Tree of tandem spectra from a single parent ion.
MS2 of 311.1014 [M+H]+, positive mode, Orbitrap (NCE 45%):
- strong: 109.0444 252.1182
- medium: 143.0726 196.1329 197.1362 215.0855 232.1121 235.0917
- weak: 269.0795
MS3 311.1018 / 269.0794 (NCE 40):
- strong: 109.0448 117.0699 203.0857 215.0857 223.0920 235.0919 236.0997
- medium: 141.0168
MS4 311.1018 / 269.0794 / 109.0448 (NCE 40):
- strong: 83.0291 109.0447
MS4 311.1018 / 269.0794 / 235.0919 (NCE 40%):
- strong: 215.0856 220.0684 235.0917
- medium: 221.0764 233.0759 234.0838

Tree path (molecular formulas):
C18H16FN2S+, minus CH2N2 gives C17H14FS+, minus C10H8S gives C7H6F+
C18H16FN2S+, minus CH2N2 gives C17H14FS+, minus H2S gives C17H12F+
Elemental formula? C18H15FN2S
Assigned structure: Fc1ccc(C2NC(=S)NC3=C2CCc2ccccc23)cc1
